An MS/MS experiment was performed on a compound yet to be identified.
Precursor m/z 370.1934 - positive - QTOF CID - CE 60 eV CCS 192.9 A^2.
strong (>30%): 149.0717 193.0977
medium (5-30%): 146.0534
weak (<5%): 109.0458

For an [M+H]+ ion, the uncharged species has mass 370.1934 - 1.0073 = 369.1861 Da.
Got 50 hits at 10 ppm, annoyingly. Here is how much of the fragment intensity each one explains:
C14H24FN9S +0.5 ppm, 100%
C18H25F2N3O3 -0.7 ppm, 100%
C21H24FN3O2 +2.4 ppm, 100%
Same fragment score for C21H24FN3O2 and C14H24FN9S; reported formula C21H24FN3O2 (error +2.4 ppm, RDBE 11).
Assign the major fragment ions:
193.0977 C10H13N2O2+, loss of C11H12FN
146.0534 C10H7F+, loss of C11H18N3O2
Structure: CC1Cc2c(C(=O)N3CC=C(c4ccccc4F)CC3)nn(C)c2C(C)O1 (C21H24FN3O2).
